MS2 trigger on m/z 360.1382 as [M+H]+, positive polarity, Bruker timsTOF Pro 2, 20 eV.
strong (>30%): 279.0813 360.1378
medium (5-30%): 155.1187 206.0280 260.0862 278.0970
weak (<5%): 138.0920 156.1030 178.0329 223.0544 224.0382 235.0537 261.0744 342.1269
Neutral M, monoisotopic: 359.1304. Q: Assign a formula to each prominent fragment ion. 342.1269 C18H20N3O2S+; 278.0970 C13H16N3O2S+; 260.0862 C13H14N3OS+; 206.0280 C10H8NO2S+; 178.0329 C9H8NOS+; 155.1187 C8H15N2O+. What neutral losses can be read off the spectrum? H2O (water) to 342.1269. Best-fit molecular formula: C18H21N3O3S. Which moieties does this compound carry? amide, thiophene. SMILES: Cc1oc(-c2ccsc2)nc1CC(=O)N1CC(NC(=O)C2CCC2)C1.
